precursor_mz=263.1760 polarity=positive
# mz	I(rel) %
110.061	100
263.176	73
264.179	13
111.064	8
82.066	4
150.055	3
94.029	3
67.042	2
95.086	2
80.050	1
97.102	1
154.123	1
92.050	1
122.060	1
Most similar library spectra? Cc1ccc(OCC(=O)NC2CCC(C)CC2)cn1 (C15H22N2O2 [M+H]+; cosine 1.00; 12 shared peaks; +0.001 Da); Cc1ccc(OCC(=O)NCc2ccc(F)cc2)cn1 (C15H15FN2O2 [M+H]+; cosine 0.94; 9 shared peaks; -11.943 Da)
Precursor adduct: [M+H]+
State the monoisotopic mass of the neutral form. 262.1681
Formula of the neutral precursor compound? C15H22N2O2
What's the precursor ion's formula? C15H23N2O2+
Output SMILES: Cc1ccc(OCC(=O)NC2CCCCCC2)cn1
Instrument: Bruker timsTOF Pro 2
Collision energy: stepped 20/40/60 eV
Collision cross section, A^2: 171.5
